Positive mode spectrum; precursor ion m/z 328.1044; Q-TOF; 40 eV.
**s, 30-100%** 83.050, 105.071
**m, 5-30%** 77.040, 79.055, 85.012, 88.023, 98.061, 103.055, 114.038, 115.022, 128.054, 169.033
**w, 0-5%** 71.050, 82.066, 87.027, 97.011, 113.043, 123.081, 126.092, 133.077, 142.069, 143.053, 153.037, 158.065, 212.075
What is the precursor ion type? [M+H]+. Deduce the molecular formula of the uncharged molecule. C15H21NO3S2. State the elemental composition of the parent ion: C15H22NO3S2+. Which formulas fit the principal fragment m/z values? 105.071 C8H9+, 103.055 C8H7+, 85.012 C4H5S+, 83.050 C5H7O+, 79.055 C6H7+. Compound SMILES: CCc1cccc(S(=O)(=O)N2CCSC3COCCC32)c1.
